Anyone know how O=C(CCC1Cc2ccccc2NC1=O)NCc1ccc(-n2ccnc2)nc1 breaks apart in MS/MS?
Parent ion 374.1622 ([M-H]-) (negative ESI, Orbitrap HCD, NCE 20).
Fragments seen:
```text
146.061 ... 7,
158.061 ... 20,
171.056 ... 3,
172.087 ... 18,
215.093 ... 15,
227.093 ... 34,
356.151 ... 21,
374.162 ... 100
```
